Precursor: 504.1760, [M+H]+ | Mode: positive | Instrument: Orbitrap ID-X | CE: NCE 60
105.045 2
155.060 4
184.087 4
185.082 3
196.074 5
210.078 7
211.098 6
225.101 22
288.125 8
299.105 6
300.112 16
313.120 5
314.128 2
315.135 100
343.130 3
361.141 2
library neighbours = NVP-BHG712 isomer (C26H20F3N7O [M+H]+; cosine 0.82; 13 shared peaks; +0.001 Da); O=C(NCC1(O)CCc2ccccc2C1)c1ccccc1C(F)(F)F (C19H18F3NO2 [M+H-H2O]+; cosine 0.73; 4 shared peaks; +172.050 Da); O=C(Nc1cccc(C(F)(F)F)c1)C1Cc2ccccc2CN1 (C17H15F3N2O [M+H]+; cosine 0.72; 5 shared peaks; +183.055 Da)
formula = C26H20F3N7O
fragments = 343.130 C19H15N6O+; 225.101 C14H13N2O+; 210.078 C11H8N5+
class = Anilides
groups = amide, aniline nitrogen, benzene ring, pyridine, pyrazole, pyrimidine, trifluoromethyl
smiles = Cc1ccc(C(=O)Nc2cccc(C(F)(F)F)c2)cc1Nc1nc(-c2cccnc2)nc2c1cnn2C
name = NVP-BHG712
